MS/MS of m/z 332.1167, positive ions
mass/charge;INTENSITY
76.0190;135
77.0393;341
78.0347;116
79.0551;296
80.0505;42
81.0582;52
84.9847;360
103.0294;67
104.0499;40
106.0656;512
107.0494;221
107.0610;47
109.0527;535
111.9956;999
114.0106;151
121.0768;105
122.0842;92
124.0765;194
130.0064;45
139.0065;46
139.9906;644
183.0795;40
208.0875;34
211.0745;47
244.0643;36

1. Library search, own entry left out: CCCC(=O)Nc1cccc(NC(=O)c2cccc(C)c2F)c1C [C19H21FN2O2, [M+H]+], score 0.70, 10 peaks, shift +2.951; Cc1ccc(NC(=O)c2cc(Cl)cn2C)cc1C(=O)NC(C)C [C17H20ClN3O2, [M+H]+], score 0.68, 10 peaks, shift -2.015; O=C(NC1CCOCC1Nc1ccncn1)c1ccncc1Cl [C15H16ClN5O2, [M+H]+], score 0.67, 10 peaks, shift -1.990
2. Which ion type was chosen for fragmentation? [M+H]+
3. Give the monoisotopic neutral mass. 331.1088
4. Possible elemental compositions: C17H18ClN3O2 (+2.0 ppm), C11H22FNO7S (-2.0 ppm), C10H20F3N5S2 (-5.4 ppm), C13H22N3O3PS (-7.6 ppm), C12H16ClF2N7 (-8.9 ppm); 58 CHNOPSFCl formulas within 10 ppm
5. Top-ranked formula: C17H18ClN3O2
6. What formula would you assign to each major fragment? 139.9906 C6H3ClNO+, 121.0768 C7H9N2+, 114.0106 C5H5ClN+, 111.9956 C5H3ClN+, 106.0656 C7H8N+, 78.0347 C5H4N+, 77.0393 C6H5+, 76.0190 C5H2N+
7. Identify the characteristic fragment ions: 77.0393 = phenyl
8. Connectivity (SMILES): Cc1ccc(NC(=O)C(C)C)cc1NC(=O)c1ccncc1Cl
9. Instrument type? Bruker timsTOF Pro 2
10. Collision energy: 60 eV
11. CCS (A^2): 174.2
